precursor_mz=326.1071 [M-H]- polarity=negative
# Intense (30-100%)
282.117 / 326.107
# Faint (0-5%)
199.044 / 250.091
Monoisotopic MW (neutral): 327.1140
Formula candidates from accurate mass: C15H21NO5S (+1.0 ppm), C8H18F5N5OS (-2.6 ppm), C8H19ClFN9S (-3.9 ppm); 48 CHNOPSFCl formulas within 10 ppm
Formula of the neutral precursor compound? C15H21NO5S
What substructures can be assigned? carboxylic acid; methoxy; sulfonamide; benzene ring; pyrrolidine
Top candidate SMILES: COc1cc(C)cc(C)c1S(=O)(=O)N1CC(C)C(C(=O)O)C1
Instrument: Bruker timsTOF Pro 2
Which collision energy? 20 eV
Collision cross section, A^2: 174.8
